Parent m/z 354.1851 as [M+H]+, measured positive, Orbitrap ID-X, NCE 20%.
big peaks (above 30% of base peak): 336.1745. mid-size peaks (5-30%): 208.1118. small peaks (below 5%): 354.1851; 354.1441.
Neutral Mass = 353.1780
Candidate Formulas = C17H24F5NO (+0.1 ppm), C25H23NO (-0.4 ppm), C14H26ClF2N5O (-4.4 ppm); 23 CHNOPSFCl formulas within 5 ppm
Formula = C25H23NO
Fragments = 336.1745 C25H22N+; 208.1118 C15H14N+
Smiles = OC(c1ccc2ccccc2c1)(c1ccc2ccccc2c1)C1CCCN1
Name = (R)-DI-2-NAPHTHYLPROLINOL
